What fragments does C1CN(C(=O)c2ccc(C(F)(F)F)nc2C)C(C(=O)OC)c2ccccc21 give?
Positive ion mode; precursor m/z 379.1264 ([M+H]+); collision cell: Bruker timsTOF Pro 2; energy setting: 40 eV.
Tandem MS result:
HIGH (30-100%): 190.048 [C8H7F3NO+] / 188.032 [C8H5F3NO+] / 160.037 [C7H5F3N+] | MID (5-30%): 319.106 [C17H14F3N2O+] / 170.042 [C8H6F2NO+] / 168.026 [C8H4F2NO+] / 132.081 / 130.066 [C9H8N+] | LOW (0-5%): 379.126 [C19H18F3N2O3+] / 192.101 [C11H14NO2+] / 190.087 / 142.046 [C7H6F2N+] / 140.031 [C7H4F2N+]
Ion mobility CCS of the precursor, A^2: 186.3
